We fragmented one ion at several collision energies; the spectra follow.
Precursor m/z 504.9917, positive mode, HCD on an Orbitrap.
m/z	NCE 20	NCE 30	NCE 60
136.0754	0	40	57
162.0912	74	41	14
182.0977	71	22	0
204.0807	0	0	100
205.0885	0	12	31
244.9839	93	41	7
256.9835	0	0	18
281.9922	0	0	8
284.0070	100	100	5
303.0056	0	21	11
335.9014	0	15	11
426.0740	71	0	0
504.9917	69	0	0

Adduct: [M+H]+
Fragments: 426.0740 C22H20BrFN2O+; 335.9014 C13H8Br2N+; 303.0056 C15H11BrFN+; 284.0070 C15H11BrN+; 256.9835 C13H8BrN+; 244.9839 C12H8BrN+; 182.0977 C10H13FNO+; 162.0912 C10H12NO+
Formula: C22H19Br2FN2O
Smiles: c12cc(Br)ccc1n(CC(F)CNc1cccc(OC)c1)c1ccc(Br)cc21
Name: P7C3-A20
